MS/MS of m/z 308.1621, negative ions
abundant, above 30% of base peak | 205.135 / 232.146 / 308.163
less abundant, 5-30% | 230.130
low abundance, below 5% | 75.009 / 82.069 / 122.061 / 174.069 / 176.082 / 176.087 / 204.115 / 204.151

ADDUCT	[M-H]-
NEUTRAL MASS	309.1689
FORMULA	C15H23N3O4
SMILES	COCC1(C(=O)O)CCCN1C(=O)c1cnn(CC(C)C)c1
NAME	2-(methoxymethyl)-1-[1-(2-methylpropyl)-1H-pyrazole-4-carbonyl]pyrrolidine-2-carboxylic acid
INSTRUMENT	Bruker timsTOF Pro 2
COLLISION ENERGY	20 eV
CCS	173.0
